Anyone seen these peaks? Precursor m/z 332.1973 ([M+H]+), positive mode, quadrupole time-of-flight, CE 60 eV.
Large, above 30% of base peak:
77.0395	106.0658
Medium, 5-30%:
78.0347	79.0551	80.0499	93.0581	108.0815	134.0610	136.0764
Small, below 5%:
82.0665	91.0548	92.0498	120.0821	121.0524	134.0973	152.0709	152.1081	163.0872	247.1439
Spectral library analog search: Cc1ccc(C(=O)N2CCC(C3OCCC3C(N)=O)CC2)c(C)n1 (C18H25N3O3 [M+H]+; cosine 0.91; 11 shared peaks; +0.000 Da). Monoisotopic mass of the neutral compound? 331.1896. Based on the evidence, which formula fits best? C18H25N3O3. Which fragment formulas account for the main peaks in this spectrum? 136.0764 C8H10NO+, 106.0658 C7H8N+, 93.0581 C6H7N+, 79.0551 C6H7+, 77.0395 C6H5+. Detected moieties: amide; pyridine; piperidine. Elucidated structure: CCc1cncc(C(=O)N2CCC(C3OCCC3C(N)=O)CC2)c1. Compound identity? (2R,3S)-2-[1-(5-ethylpyridine-3-carbonyl)piperidin-4-yl]oxolane-3-carboxamide.
